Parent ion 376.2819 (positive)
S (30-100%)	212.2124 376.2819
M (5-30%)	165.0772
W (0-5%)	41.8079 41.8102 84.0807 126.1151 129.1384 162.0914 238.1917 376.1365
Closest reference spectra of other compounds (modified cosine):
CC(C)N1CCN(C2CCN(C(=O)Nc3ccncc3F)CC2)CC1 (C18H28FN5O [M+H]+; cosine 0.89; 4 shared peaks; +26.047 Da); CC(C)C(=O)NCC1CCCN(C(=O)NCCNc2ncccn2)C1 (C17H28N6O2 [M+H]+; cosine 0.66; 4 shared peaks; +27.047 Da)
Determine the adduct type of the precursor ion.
[M+H]+
Formulas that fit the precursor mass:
C19H33N7O (-0.1 ppm), C19H41N3S2 (+1.2 ppm), C18H37N3O5 (+3.5 ppm); 9 CHNOPSFCl formulas within 5 ppm
Molecular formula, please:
C19H33N7O
Determine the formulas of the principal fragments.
212.2124 C12H26N3+, 165.0772 C7H9N4O+
Suggested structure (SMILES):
CC(C)N1CCN(C2CCN(C(=O)NC3CCc4ncnn4C3)CC2)CC1
Instrument:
Orbitrap ID-X
Energy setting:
20% (normalized)
